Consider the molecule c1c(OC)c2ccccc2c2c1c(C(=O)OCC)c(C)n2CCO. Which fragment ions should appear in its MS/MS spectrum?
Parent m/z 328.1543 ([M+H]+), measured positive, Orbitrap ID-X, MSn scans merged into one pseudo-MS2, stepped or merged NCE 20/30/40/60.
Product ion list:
328.153 31
282.112 100
267.089 6
256.133 7
255.125 25
240.102 20
238.123 13
238.086 16
237.078 12
224.107 15
223.099 11
223.063 7
222.091 7
222.055 22
209.083 10
196.076 8
195.068 16
181.088 11
180.081 7
167.073 8
